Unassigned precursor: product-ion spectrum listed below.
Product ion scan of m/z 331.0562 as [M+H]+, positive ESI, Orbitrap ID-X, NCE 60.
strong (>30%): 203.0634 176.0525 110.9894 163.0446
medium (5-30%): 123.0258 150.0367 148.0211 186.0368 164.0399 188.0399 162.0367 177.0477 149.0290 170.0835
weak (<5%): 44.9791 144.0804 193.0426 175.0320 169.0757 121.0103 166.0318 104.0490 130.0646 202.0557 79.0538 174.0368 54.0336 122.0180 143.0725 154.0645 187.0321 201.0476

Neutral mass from [M+H]+: 331.0562 - 1.0073 = 330.0489 Da.
How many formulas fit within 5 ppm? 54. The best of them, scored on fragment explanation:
C13H12F2N2O4S +1.0 ppm, 100%
C16H14N2O2S2 -2.3 ppm, 100%
C9H11FN8OS2 +2.4 ppm, 100%
C8H13ClF2N6O2S +3.6 ppm, 98%
Result: C16H14N2O2S2 (-2.3 ppm, RDBE 11). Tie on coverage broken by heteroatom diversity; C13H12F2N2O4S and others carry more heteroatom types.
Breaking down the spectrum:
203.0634 C11H11N2S+, loss of C5H4O2S
176.0525 C10H10NS+, loss of C6H5NO2S
150.0367 C8H8NS+, loss of C8H7NO2S
123.0258 C7H7S+, loss of C9H8N2O2S
110.9894 C5H3OS+, loss of C11H12N2OS
Explained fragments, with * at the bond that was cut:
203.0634 *C1CN(c2nc3c(C)cccc3s2)C1
150.0367 *c1nc2c(C)cccc2s1
110.9894 *C(=O)c1ccsc1
Final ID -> Cc1cccc2sc(N3CC(OC(=O)c4ccsc4)C3)nc12 | C16H14N2O2S2
